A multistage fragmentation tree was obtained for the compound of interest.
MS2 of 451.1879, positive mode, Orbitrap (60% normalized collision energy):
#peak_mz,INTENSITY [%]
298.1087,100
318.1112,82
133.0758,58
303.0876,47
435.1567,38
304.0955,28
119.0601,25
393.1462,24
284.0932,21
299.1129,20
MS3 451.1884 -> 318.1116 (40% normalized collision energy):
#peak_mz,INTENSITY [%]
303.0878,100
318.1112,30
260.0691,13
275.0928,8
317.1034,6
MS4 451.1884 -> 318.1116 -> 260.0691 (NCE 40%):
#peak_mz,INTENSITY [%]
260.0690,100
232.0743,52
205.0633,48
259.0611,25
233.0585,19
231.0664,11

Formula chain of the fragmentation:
C26H23N6O2+ -(C8H9N2)-> C18H14N4O2+
- Which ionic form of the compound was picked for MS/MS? [M+H]+
- Based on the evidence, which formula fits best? C26H22N6O2
- Report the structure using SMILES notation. c1ccc2nc(-c3c(N)n(-c4cc(OC)cc(OC)c4)c4nc5ccccc5nc34)n(C)c2c1
